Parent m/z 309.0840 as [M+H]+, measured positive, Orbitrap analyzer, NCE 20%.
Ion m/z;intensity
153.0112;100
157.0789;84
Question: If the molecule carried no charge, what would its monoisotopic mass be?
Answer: 308.0766
Question: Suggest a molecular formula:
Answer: C13H16N4OS2
Question: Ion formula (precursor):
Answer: C13H17N4OS2+
Question: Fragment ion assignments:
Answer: 157.0789 C7H13N2S+, 153.0112 C6H5N2OS+
Question: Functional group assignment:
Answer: amide, thioether, thiazole, pyrimidine
Question: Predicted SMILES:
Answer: CC(C)(C)c1csc(NC(=O)CSc2ncccn2)n1
